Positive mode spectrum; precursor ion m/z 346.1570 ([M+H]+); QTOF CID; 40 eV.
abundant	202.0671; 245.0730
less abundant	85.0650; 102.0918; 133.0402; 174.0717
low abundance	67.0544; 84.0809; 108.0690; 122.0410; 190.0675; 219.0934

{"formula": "C18H20FN3O3", "smiles": "O=C(NCc1ccc(Oc2ccc(F)cc2)nc1)NCC1CCCO1"}
